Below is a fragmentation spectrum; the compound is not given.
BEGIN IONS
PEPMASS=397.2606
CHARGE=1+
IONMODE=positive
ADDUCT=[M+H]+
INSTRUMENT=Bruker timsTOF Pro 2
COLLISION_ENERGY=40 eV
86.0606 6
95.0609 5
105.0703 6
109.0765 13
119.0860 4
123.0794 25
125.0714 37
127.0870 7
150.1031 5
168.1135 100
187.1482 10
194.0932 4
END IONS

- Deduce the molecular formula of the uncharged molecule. C23H32N4O2
- Annotated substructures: urea; benzene ring; morpholine; pyrazole
- Propose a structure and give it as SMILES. Cn1cc(C2CN(C(=O)NCCc3ccc(C4CCCCC4)cc3)CCO2)cn1
- Library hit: N-[2-(4-cyclohexylphenyl)ethyl]-2-(1-methyl-1H-pyrazol-4-yl)morpholine-4-carboxamide
